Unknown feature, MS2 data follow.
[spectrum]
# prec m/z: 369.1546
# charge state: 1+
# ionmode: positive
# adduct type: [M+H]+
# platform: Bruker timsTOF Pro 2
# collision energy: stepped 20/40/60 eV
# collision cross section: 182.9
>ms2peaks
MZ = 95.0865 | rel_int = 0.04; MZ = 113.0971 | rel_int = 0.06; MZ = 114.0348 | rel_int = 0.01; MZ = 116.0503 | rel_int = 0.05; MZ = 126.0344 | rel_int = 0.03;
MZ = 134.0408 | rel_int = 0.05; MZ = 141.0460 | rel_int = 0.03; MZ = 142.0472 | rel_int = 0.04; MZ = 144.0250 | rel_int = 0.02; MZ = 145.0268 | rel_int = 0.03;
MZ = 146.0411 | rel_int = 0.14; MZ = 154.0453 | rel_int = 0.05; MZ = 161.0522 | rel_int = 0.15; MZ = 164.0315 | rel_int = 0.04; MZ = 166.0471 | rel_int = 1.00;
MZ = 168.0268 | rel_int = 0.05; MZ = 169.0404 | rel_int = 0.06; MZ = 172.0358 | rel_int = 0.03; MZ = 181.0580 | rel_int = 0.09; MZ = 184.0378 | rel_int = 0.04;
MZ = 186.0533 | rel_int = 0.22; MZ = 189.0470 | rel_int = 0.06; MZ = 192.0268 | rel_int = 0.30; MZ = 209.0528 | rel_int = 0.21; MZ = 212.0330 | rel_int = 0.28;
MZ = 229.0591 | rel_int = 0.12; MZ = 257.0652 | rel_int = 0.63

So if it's [M+H]+, the molecule itself is 369.1546 - 1.0073 = 368.1473 Da.
The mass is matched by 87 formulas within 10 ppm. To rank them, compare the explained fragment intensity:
C13H21N8O3P -0.3 ppm, 100%
C12H17FN10O3 +1.1 ppm, 100%
C17H22F2N4OS -2.5 ppm, 100%
C17H19F3N4O2 +3.6 ppm, 100%
C15H16N10O2 +4.2 ppm, 99%
Explained-intensity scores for C17H19F3N4O2 and C13H21N8O3P are indistinguishable; the molecular formula is C17H19F3N4O2 (+3.6 ppm, RDBE 9).
Diagnostic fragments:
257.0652 C10H8F3N4O+, loss of C7H12O
113.0971 C7H13O+, loss of C10H7F3N4O
95.0865 C7H11+, loss of C10H9F3N4O2
Rough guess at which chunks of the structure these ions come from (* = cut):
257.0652 *NC(=O)c1cn(-c2ccccc2C(F)(F)F)nn1
113.0971 *C1(CC)CCOCC1
Thus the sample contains N-(4-ethyloxan-4-yl)-1-[2-(trifluoromethyl)phenyl]-1H-1,2,3-triazole-4-carboxamide (C17H19F3N4O2), drawn as CCC1(NC(=O)c2cn(-c3ccccc3C(F)(F)F)nn2)CCOCC1.
Other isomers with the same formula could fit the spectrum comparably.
